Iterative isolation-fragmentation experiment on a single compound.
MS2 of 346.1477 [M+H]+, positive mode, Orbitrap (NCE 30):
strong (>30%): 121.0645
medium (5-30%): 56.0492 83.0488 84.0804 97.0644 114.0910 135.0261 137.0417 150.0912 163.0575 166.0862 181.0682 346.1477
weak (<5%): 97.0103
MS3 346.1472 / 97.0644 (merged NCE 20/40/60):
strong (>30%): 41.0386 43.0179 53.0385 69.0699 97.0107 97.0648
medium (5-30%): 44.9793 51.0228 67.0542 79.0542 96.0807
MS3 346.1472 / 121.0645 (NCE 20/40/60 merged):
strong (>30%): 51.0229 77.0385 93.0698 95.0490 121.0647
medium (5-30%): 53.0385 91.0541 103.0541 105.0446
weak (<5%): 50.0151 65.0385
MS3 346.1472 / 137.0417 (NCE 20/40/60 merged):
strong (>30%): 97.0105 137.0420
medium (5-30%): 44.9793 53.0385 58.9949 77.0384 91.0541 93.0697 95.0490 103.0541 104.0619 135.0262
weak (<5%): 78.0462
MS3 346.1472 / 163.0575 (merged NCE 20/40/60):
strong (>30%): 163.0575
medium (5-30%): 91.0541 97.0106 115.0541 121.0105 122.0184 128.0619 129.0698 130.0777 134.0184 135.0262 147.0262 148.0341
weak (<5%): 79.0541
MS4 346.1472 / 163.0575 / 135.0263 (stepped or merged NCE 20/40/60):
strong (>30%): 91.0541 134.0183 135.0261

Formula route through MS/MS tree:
C19H24NO3S+, minus C13H15NO2S gives C6H9O+
C19H24NO3S+, minus C11H15NO2S gives C8H9O+
C19H24NO3S+, minus C11H15NO3 gives C8H9S+
C19H24NO3S+, minus C9H13NO3 gives C10H11S+, minus C2H4 gives C8H7S+
{"formula": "C19H23NO3S", "smiles": "c1(C2(CNC(=O)C(C)Oc3ccccc3)CCOCC2)cccs1"}
